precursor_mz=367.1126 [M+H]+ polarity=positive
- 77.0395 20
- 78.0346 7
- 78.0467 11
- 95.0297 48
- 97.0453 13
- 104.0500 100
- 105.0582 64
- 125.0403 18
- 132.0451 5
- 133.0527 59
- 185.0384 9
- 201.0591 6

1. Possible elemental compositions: C17H19FN2O4S (+1.0 ppm), C10H24Cl2N4O6 (-5.4 ppm), C17H22ClF3OS (+5.8 ppm), C14H23FN2O4S2 (-8.2 ppm); 127 CHNOPSFCl formulas within 10 ppm
2. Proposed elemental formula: C17H19FN2O4S
3. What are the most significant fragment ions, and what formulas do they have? 133.0527 C8H7NO+, 104.0500 C7H6N+, 95.0297 C6H4F+
4. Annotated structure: CC(C)NS(=O)(=O)c1ccc(NC(=O)COc2cccc(F)c2)cc1
5. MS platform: Bruker timsTOF Pro 2
6. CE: 60 eV
7. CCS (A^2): 192.3
